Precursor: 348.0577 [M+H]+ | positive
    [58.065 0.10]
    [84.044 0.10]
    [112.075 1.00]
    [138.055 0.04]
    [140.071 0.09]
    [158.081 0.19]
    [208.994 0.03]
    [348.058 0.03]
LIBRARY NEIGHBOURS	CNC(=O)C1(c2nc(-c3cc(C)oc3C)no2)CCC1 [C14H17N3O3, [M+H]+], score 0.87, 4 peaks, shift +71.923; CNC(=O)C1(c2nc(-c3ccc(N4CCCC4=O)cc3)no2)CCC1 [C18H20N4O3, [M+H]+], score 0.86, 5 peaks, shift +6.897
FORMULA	C16H14ClN3O2S
PRECURSOR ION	C16H15ClN3O2S+
FRAGMENTS	112.075 C6H10NO+; 84.044 C4H6NO+; 58.065 C3H8N+
RDBE	11
SMILES	CCN1CC(c2nc(-c3sc4ccccc4c3Cl)no2)CC1=O
INSTRUMENT	Orbitrap ID-X
COLLISION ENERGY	NCE 20%
